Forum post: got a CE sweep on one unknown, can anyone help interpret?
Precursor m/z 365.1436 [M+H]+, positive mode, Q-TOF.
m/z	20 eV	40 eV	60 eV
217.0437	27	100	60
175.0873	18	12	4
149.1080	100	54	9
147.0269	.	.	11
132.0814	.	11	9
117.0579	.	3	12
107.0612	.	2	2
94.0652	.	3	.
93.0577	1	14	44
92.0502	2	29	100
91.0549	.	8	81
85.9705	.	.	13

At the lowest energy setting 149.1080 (C9H13N2+) is the base peak; at the highest, 92.0502 (C6H6N+) is.
fragments: 217.0437 C11H9N2OS+, 175.0873 C10H11N2O+, 149.1080 C9H13N2+, 132.0814 C9H10N+, 117.0579 C8H7N+, 93.0577 C6H7N+, 92.0502 C6H6N+, 91.0549 C7H7+
formula: C20H20N4OS
smiles: O=C(Nc1ncc(Cc2ccccc2)s1)N(Cc1ccccn1)C1CC1
